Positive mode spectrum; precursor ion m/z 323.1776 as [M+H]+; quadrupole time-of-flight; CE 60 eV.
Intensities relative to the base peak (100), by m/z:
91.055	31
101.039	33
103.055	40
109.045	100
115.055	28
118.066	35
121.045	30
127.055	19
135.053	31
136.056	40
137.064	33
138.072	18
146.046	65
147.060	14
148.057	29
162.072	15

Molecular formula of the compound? C17H23FN2O3
Q: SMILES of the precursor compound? O=C(NCC1CCOCC1)N1CCOC(c2cccc(F)c2)C1
